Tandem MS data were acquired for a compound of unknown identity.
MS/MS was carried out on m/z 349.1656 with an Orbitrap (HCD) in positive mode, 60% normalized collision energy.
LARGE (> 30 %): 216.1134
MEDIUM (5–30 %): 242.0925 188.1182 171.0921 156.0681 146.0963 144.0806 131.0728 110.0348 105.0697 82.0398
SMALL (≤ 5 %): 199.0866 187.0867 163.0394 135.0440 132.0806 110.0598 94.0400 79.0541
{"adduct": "[M+H]+", "formula": "C20H20N4O2", "smiles": "c1ccc(C)cc1NC(=O)Nc1nccn(-c2cc(C)cc(C)c2)c1=O"}
